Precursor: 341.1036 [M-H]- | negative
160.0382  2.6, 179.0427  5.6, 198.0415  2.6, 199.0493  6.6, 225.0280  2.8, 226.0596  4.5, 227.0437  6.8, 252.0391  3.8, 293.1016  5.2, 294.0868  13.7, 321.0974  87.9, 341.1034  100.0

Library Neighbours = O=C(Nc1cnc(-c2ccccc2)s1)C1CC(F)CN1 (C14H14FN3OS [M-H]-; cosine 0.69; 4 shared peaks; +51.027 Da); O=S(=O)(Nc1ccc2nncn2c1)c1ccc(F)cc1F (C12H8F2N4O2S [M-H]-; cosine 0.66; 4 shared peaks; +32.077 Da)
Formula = C15H14F4N4O
Neutral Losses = FH (hydrogen fluoride) to 321.0974
Groups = amide, secondary amine, benzene ring, pyrrolidine, pyrazole, trifluoromethyl
Smiles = O=C(Nc1cnn(-c2ccc(C(F)(F)F)cc2)c1)C1CC(F)CN1
Instrument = Bruker timsTOF Pro 2
Collision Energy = stepped 20/40/60 eV
Ccs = 178.5
